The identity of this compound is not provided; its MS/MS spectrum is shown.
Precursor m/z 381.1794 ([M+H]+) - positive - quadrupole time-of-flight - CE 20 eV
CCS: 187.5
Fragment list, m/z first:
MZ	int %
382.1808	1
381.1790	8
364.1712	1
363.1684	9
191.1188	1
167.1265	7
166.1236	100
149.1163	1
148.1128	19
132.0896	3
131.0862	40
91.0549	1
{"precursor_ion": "C20H24F3N2O2+", "fragments": "363.1684 C20H22F3N2O+", "neutral_losses": "H2O (water) to 363.1684", "formula": "C20H23F3N2O2", "groups": "alcohol; urea; benzene ring; trifluoromethyl", "smiles": "c1(C(C)NC(=O)NCC(O)CCc2ccccc2)ccc(C(F)(F)F)cc1"}
